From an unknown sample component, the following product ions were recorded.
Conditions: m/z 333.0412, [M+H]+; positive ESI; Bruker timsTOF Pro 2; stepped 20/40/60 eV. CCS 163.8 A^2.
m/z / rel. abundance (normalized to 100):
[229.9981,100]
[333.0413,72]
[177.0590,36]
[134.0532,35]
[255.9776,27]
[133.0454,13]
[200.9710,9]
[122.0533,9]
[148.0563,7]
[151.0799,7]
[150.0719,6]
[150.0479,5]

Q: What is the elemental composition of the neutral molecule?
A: C13H15BrF2N2O
Q: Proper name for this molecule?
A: 5-bromo-8-fluoro-N-(3-fluoropropyl)-1,2,3,4-tetrahydroisoquinoline-2-carboxamide
Q: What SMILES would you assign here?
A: C1c2c(F)ccc(Br)c2CCN1C(=O)NCCCF
